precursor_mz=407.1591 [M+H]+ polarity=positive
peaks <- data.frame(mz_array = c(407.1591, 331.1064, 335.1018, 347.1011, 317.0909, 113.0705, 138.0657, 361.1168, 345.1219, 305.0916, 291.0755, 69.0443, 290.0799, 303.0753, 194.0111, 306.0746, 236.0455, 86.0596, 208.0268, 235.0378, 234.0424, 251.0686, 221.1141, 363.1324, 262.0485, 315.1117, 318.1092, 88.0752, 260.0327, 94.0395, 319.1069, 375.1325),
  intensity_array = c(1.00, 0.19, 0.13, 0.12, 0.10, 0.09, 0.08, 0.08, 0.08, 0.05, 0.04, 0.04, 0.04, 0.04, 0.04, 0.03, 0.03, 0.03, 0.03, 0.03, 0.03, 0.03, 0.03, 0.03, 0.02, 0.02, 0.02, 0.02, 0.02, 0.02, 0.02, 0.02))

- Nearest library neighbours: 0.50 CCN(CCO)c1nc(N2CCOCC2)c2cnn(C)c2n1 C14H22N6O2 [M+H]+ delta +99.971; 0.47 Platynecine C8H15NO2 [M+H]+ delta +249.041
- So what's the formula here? C18H23ClN6O3
- Index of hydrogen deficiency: 10
- Elucidated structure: COc1ccc(Cl)cc1Nc1nc(N2CCOCC2)nc(N2CCOCC2)n1
- MS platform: Orbitrap ID-X
- Collision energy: merged NCE 20/60
